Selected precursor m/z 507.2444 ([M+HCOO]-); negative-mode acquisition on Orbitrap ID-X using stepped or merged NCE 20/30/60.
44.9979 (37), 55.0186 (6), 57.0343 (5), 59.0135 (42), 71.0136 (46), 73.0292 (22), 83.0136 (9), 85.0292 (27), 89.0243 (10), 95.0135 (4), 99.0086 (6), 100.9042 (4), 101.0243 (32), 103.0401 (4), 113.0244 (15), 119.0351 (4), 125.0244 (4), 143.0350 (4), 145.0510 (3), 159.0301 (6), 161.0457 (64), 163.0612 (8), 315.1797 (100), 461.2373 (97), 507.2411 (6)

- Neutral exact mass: 462.2465
- Formula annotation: C22H38O10
- Top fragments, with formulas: 461.2373 C22H37O10-, 161.0457 C6H9O5-, 71.0136 C3H3O2-
- Can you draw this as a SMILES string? CC1=CCC(C(C)(C)OC2OC(COC3OC(C)C(O)C(O)C3O)C(O)C(O)C2O)CC1
